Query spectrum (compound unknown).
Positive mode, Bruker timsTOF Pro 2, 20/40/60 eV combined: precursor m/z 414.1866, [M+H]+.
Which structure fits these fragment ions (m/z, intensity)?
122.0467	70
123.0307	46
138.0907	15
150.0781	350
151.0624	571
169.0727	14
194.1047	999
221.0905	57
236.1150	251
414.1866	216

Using [M+H]+, the arithmetic 414.1866 - 1.0073 gives 413.1793 Da for M.
Of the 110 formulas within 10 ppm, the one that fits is C17H22F3N7O2 (+1.5 ppm, RDBE 9).
Interpretation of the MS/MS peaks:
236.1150 C10H14N5O2+, loss of C7H9F3N2
221.0905 C9H12F3N2O+, loss of C8H11N5O
123.0307 C4H3N4O+, loss of C13H20F3N3O
122.0467 C4H4N5+, loss of C13H19F3N2O2
Substructures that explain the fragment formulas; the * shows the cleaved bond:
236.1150 *C1COCCN1C(=O)c1nc2n(n1)CCCN2
221.0905 *OCC(*)c1c(C)nn(CC(F)(F)F)c1C
The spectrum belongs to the C17H22F3N7O2 compound Cc1nn(CC(F)(F)F)c(C)c1C1COCCN1C(=O)c1nc2n(n1)CCCN2.
